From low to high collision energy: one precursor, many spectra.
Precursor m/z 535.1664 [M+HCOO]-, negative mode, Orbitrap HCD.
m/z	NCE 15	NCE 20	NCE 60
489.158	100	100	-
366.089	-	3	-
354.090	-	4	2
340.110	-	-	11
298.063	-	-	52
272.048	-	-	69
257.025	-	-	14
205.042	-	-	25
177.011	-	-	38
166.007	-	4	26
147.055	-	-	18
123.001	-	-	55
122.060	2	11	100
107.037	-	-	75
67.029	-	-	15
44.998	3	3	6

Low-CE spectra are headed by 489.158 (C26H25N4O4S-); high-CE spectra are headed by 122.060 (C7H8NO-).
From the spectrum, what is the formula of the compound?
C26H26N4O4S
Class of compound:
Organoheterocyclic compounds > Thienopyrimidines
Connectivity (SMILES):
COc1cccc(NC(=O)C2CCCN(c3nc4ccsc4c(=O)n3-c3cccc(OC)c3)C2)c1
Which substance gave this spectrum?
N-(3-METHOXYPHENYL)-1-[3-(3-METHOXYPHENYL)-4-OXO-3H,4H-THIENO[3,2-D]PYRIMIDIN-2-YL]PIPERIDINE-3-CARBOXAMIDE
